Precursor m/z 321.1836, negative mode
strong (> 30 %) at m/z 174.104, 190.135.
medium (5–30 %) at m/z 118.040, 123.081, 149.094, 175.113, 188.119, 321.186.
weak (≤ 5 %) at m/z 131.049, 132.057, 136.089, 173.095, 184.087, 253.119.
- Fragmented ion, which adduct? [M-H]-
- So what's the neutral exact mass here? 322.1906
- From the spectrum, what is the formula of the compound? C18H22N6
- Product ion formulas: 190.135 C11H16N3-, 188.119 C11H14N3-, 175.113 C10H13N3-, 174.104 C10H12N3-, 123.081 C6H9N3-
- Groups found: nitrile, pyridine, pyrrolidine
- What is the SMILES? CC(C)c1n[nH]c(C2CN(c3cnccc3C#N)CC2C2CC2)n1
- Instrument: Bruker timsTOF Pro 2
- Energy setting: 40 eV
- Collision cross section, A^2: 185.1
